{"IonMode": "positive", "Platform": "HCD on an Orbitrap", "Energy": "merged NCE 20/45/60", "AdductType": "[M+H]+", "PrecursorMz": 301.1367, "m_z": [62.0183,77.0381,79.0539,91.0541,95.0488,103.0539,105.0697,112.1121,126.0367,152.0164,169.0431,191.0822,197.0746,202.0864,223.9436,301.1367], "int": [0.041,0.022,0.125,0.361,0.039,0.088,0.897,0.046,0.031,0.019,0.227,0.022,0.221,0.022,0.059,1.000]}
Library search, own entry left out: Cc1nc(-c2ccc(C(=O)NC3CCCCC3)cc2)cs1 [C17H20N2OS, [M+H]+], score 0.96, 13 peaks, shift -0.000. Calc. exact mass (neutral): 300.1296. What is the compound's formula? C17H20N2OS. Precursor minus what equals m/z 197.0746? C8H8. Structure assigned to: 4-(ethylsulfanyl)-1-(2-phenylethyl)-1,5,6,7-tetrahydro-2H-cyclopenta[d]pyrimidin-2-one. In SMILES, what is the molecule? CCSc1nc(=O)n(CCc2ccccc2)c2c1CCC2.
